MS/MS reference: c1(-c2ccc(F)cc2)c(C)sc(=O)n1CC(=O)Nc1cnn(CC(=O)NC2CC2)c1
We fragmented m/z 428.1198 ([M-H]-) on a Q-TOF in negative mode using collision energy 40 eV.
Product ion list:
MZ=95.026 | relInt=5
MZ=107.013 | relInt=24
MZ=122.036 | relInt=31 | ion=C5H4N3O-
MZ=160.057 | relInt=15
MZ=162.072 | relInt=9
MZ=187.068 | relInt=4
MZ=188.051 | relInt=33
MZ=194.044 | relInt=11 | ion=C10H9FNS-
MZ=199.069 | relInt=13
MZ=205.073 | relInt=100 | ion=C9H9N4O2-
MZ=208.024 | relInt=47 | ion=C10H7FNOS-
MZ=213.084 | relInt=9
MZ=221.055 | relInt=14 | ion=C11H10FN2S-
MZ=222.039 | relInt=8 | ion=C11H9FNOS-
MZ=240.095 | relInt=17
MZ=262.095 | relInt=64
